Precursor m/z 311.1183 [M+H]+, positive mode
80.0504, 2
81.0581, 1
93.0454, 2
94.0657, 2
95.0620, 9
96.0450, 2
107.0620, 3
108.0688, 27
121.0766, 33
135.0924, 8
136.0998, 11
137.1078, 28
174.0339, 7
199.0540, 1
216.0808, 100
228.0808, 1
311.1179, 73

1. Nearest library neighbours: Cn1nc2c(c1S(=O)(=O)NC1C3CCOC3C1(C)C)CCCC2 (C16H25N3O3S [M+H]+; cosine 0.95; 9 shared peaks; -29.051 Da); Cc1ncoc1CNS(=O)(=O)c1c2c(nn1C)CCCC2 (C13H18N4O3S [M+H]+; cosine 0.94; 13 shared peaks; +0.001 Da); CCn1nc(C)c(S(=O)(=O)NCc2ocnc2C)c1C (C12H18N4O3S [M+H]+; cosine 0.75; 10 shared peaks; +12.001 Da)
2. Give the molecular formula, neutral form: C13H18N4O3S
3. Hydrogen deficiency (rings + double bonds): 7
4. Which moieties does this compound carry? sulfonamide, pyrazole
5. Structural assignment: Cc1oncc1CNS(=O)(=O)c1c2c(nn1C)CCCC2
6. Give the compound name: 2-methyl-N-[(5-methyl-1,2-oxazol-4-yl)methyl]-4,5,6,7-tetrahydro-2H-indazole-3-sulfonamide
7. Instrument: Bruker timsTOF Pro 2
8. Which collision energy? stepped 20/40/60 eV
9. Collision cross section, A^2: 162.4
